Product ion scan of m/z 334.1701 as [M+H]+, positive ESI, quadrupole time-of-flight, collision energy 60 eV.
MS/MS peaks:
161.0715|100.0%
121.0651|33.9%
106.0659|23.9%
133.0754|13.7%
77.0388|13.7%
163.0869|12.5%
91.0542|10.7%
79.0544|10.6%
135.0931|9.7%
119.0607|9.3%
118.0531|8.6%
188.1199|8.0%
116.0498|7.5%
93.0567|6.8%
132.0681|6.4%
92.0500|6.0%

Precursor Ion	C16H24N5OS+
Formula	C16H23N5OS
Groups	amide, tertiary amine, pyrazole, thiazole
Smiles	Cc1nc(CNC(=O)c2cnn3c2CC(CN(C)C)CC3)cs1
